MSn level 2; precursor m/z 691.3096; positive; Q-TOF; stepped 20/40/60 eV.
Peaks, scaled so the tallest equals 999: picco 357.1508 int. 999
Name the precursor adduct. [2M+Na]+. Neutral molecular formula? C17H20F2N4O.
